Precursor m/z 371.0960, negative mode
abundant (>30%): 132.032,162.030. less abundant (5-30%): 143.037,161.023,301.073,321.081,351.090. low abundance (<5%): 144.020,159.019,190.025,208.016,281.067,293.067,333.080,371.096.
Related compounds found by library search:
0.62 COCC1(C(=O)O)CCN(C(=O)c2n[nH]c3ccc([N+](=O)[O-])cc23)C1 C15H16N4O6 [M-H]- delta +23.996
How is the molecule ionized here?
[M-H]-
Neutral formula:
C15H15F3N4O4
Exercise: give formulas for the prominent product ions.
301.073 C14H10FN4O3-, 162.030 C7H4N3O2-, 132.032 C7H4N2O-
Which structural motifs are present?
amide, alcohol, nitro, benzene ring, piperidine, pyrazole, trifluoromethyl
Propose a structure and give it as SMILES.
O=C(c1n[nH]c2ccc([N+](=O)[O-])cc12)N1CCC(C(F)(F)F)C(CO)C1
Which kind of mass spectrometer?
Orbitrap ID-X
Which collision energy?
NCE 60
